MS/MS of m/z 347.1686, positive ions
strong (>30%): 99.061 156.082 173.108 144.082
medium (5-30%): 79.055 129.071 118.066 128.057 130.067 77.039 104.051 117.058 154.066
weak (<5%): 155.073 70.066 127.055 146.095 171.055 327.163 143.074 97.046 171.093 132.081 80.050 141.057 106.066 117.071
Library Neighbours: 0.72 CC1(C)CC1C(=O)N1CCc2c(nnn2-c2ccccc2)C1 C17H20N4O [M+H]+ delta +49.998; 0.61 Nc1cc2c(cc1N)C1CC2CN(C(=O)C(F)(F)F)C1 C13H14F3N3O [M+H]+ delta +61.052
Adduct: [M+H]+
Neutral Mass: 346.1605
Formula: C18H20F2N4O
Smiles: O=C(C1CCCC(F)(F)C1)N1CCc2c(nnn2-c2ccccc2)C1
Name: 5-(3,3-difluorocyclohexanecarbonyl)-1-phenyl-1H,4H,5H,6H,7H-[1,2,3]triazolo[4,5-c]pyridine
Instrument: Bruker timsTOF Pro 2
Collision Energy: 40 eV
Ccs: 186.2
